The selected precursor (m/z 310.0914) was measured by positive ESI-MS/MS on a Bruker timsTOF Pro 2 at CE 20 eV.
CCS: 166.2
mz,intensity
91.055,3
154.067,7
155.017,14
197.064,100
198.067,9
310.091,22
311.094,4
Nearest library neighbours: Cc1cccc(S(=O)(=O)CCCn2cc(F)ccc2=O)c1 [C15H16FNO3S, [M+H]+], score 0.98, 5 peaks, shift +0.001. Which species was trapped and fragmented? [M+H]+. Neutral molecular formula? C15H16FNO3S. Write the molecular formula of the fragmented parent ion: C15H17FNO3S+. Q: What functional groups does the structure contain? sulfone; benzene ring; pyridine; aryl fluoride. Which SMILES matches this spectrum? Cc1ccc(S(=O)(=O)CCCn2cc(F)ccc2=O)cc1.
